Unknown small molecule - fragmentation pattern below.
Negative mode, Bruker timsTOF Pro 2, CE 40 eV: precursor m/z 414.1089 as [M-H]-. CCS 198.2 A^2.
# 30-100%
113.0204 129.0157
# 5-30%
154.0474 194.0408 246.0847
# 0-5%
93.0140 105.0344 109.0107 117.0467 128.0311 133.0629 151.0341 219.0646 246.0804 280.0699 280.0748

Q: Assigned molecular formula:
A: C21H19F2N3O2S
Q: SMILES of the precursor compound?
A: c1cccc(C(Oc2ccc(F)c(F)c2)C(=O)NC2CCc3nc(N)sc3C2)c1
